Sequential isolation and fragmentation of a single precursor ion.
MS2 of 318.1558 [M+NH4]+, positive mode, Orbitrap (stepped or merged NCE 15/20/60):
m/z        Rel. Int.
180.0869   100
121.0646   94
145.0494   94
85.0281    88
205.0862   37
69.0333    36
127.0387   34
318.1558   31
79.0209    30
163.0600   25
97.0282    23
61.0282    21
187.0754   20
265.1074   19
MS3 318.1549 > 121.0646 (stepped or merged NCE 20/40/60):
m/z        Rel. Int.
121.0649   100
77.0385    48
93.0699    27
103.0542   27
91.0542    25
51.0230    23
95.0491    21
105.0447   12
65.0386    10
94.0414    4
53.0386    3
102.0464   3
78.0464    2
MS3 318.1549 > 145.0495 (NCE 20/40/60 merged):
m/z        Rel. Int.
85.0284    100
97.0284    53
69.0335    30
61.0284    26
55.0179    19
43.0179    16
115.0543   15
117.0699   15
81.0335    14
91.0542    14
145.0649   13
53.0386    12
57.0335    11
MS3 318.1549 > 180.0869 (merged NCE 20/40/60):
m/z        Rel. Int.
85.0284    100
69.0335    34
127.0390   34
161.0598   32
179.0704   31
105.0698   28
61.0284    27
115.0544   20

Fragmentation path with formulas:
C14H24NO7+ -(C6H15NO6)-> C8H9O+
C14H24NO7+ -(C8H15NO3)-> C6H9O4+
What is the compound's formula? C14H20O7. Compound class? Carbohydrates and carbohydrate conjugates. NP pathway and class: Shikimates and Phenylpropanoids; Phenylethanoids (C6-C2); Phenylethanoids. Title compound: Icariside D2. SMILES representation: OCCc1ccc(OC2OC(CO)C(O)C(O)C2O)cc1. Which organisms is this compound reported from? Rhodiola crenulata.
